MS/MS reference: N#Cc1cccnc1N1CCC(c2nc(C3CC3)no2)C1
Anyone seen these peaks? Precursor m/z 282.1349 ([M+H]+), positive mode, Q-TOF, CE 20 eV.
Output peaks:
Peak: 132.056, Intensity: 20.0 (C7H6N3+); Peak: 151.087, Intensity: 7.8 (C8H11N2O+); Peak: 155.061, Intensity: 2.2 (C10H7N2+); Peak: 163.087, Intensity: 3.8 (C9H11N2O+); Peak: 172.087, Intensity: 12.6 (C10H10N3+); Peak: 182.072, Intensity: 21.3; Peak: 198.067, Intensity: 2.9 (C11H8N3O+); Peak: 200.082, Intensity: 83.8 (C11H10N3O+); Peak: 282.135, Intensity: 100.0 (C15H16N5O+)
CCS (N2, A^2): 166.6
